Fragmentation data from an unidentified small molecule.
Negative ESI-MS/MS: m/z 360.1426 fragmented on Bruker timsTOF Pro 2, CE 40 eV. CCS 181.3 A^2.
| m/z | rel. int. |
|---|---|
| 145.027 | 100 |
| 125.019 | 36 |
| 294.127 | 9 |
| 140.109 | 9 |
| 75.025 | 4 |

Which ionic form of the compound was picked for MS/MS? [M+HCOO]-
Give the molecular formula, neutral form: C16H20F3NO2
Substructures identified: amide, alcohol, benzene ring, aryl fluoride
Top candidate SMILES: O=C(NCC1CCCC(CO)C1)c1cccc(C(F)F)c1F
Name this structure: 3-(difluoromethyl)-2-fluoro-N-{[(1S,3R)-3-(hydroxymethyl)cyclohexyl]methyl}benzamide
